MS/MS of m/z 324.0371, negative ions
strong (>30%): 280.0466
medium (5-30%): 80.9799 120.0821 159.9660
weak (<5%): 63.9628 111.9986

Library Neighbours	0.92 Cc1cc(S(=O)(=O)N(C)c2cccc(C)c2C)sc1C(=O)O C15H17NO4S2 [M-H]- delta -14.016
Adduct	[M-H]-
Formula	C14H15NO4S2
Fragments	280.0466 C13H14NO2S2-; 159.9660 C5H4O2S2-; 120.0821 C8H10N-
Smiles	CCN(c1ccccc1)S(=O)(=O)c1cc(C)c(C(=O)O)s1
Instrument	Bruker timsTOF Pro 2
Collision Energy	stepped 20/40/60 eV
Ccs	182.7
